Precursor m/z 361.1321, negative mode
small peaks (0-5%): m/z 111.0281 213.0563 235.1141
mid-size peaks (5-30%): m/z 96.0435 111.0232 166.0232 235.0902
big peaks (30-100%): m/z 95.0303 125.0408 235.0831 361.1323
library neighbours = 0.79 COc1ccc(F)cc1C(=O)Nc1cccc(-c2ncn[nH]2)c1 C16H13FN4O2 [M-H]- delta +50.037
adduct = [M-H]-
formula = C17H19FN4O4
fragments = 235.0831 C10H11N4O3-; 125.0408 C7H6FO-; 96.0435 C5H6NO-; 95.0303 C6H4F-
smiles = C1COCCN1C(=O)Cn1ccc(NC(=O)c2c(F)cccc2OC)n1
instrument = Bruker timsTOF Pro 2
collision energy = 20 eV
ccs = 185.4
